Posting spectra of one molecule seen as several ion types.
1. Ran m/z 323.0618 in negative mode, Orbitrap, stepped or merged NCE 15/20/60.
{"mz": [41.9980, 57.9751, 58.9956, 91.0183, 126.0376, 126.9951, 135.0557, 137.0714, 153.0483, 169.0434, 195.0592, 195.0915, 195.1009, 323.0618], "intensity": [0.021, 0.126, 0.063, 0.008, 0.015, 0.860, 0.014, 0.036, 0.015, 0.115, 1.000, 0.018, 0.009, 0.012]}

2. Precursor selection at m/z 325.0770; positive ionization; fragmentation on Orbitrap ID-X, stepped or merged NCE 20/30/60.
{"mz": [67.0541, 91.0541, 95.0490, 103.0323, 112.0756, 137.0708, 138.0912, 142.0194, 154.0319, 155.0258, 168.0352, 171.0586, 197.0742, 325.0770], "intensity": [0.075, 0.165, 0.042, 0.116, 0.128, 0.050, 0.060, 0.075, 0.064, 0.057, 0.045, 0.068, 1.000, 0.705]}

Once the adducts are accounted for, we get 324.0691 from 323.0618 as [M-H]-; 324.0697 from 325.0770 as [M+H]+.
Q: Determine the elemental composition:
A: C15H17ClN2O2S
Q: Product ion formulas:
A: from the [M+H]+ precursor, 197.0742 C9H13N2OS+, 171.0586 C7H11N2OS+, 142.0194 C5H6N2OS+, 91.0541 C7H7+, 67.0541 C5H7+
Q: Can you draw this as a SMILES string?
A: CCCc1cc(=O)nc(SCCOc2ccc(Cl)cc2)[nH]1
